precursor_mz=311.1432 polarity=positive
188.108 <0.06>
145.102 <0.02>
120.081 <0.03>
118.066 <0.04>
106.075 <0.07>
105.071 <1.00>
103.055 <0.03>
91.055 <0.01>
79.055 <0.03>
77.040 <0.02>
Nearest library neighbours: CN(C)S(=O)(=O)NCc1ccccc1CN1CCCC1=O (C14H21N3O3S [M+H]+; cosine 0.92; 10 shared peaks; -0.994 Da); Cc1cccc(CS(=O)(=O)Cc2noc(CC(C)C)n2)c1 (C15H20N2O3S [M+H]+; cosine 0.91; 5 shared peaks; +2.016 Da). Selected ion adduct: [M+H]+. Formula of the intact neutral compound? C15H22N2O3S. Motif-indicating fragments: 77.040 = phenyl. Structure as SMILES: CCCS(=O)(=O)NCc1ccccc1CN1CCCC1=O. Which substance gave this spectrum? N-({2-[(2-oxopyrrolidin-1-yl)methyl]phenyl}methyl)propane-1-sulfonamide. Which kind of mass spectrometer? Bruker timsTOF Pro 2. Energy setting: 40 eV. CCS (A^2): 167.7.
